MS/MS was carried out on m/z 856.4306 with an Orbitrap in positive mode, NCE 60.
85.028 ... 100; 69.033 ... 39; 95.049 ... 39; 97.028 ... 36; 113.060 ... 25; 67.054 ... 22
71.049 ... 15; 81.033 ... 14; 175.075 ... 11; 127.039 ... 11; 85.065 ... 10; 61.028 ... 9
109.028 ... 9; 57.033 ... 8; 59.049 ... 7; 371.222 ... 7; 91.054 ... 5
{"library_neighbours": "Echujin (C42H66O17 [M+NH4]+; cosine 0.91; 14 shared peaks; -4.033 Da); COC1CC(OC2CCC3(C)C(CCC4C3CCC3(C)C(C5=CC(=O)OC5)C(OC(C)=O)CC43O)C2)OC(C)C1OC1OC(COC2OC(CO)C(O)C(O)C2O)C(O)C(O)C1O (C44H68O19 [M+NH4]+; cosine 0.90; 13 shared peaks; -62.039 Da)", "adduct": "[M+NH4]+", "formula": "C42H62O17", "fragments": "95.049 C6H7O+, 85.028 C4H5O2+, 69.033 C4H5O+", "class": "Carbohydrates and carbohydrate conjugates", "np_class": "Terpenoids; Steroids; Cardenolides", "name": "Dehydroadynerigenin beta-neritrioside", "smiles": "COC1CC(OC2CCC3(C)C(CCC45OC46CC=C(C4=CC(=O)OC4)C6(C)CCC35)C2)OC(C)C1OC1OC(COC2OC(CO)C(O)C(O)C2O)C(O)C(O)C1O", "reported_from": "Nerium oleander"}
